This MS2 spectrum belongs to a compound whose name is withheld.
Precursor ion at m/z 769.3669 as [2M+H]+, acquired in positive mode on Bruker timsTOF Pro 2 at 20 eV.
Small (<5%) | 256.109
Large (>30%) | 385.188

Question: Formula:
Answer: C20H24N4O4
Question: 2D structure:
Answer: CC(C)n1ccc(C(=O)Nc2cccc(C(=O)N3CCCCC3C(=O)O)c2)n1
